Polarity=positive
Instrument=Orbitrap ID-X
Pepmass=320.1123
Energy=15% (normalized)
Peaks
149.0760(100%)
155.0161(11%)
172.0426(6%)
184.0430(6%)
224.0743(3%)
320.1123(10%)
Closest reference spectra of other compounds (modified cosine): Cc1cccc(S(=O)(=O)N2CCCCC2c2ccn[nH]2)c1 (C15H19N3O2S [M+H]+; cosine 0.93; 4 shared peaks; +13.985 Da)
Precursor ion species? [M+H]+
Which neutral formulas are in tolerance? C17H18FNO2S (+2.5 ppm), C8H19ClFN5O5 (-2.7 ppm), C7H19F2N7OS2 (-3.2 ppm); 25 CHNOPSFCl formulas within 5 ppm
Top-ranked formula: C17H18FNO2S
RDBE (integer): 9
Suggested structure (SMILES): Cc1ccc(S(=O)(=O)N2CCCC2c2ccc(F)cc2)cc1
Proposed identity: Ro 67-7476
